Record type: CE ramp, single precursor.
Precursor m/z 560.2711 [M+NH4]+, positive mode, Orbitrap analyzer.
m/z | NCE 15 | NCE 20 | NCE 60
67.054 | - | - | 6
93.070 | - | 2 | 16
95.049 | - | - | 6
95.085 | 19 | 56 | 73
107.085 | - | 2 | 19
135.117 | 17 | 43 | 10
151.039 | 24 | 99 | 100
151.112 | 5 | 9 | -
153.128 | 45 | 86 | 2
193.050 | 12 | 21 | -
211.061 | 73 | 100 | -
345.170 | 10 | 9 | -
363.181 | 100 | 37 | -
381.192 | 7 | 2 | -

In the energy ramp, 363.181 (C20H27O6+) starts as the base peak and 151.039 (C8H7O3+) ends as it.
{"fragments": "363.181 C20H27O6+, 345.170 C20H25O5+, 211.061 C10H11O5+, 193.050 C10H9O4+, 151.039 C8H7O3+", "formula": "C26H38O12", "class": "Carbohydrates and carbohydrate conjugates", "name": "Jasminin", "smiles": "CC=C1C(OC2OC(CO)C(O)C(O)C2O)OC=C2C(=O)OC3CC(C(C)CO)C(COC(=O)CC21)C3C"}
